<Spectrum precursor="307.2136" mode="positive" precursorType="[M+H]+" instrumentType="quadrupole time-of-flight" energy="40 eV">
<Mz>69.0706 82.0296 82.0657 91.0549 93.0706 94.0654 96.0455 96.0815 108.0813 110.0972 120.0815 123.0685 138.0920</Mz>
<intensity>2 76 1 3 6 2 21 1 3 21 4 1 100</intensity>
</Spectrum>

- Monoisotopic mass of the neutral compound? 306.2056
- Identify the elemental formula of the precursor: C16H27N4O2+
- Product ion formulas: 138.0920 C8H12NO+; 120.0815 C8H10N+; 110.0972 C7H12N+; 82.0296 C4H4NO+
- Suggest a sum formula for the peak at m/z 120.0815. C8H10N+
- For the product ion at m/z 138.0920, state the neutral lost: C8H15N3O
- Formula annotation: C16H26N4O2
- What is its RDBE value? 6
- Functional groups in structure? alcohol
- What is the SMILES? CC(C)(C)c1nc(Cn2cc(CC(O)C(C)(C)C)nn2)co1
